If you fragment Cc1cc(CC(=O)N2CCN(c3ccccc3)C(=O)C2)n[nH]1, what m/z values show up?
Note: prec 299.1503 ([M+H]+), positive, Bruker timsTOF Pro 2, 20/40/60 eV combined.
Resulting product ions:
dominant, above 30% of base peak: [95.061; 177.103; 299.151]
intermediate, 5-30%: [106.066; 120.081; 123.056; 149.108; 166.098]
minor, below 5%: [118.066; 122.072; 148.077; 255.161]
Ion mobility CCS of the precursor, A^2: 172.7
